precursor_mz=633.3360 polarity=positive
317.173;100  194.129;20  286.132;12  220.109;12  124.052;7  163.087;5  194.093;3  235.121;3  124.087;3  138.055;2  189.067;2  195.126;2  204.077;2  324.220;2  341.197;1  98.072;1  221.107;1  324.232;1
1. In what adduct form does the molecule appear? [2M+H]+
2. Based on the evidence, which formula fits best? C15H20N6O2
3. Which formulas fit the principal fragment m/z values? 317.173 C15H21N6O2+, 286.132 C14H16N5O2+, 220.109 C11H14N3O2+, 194.129 C10H16N3O+, 163.087 C9H11N2O+, 124.052 C5H6N3O+
4. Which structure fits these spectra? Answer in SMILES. CN1C(=O)CCC(C(=O)Nc2nccn2C)C1c1nccn1C
5. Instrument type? Bruker timsTOF Pro 2
6. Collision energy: stepped 20/40/60 eV
7. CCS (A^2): 245.0
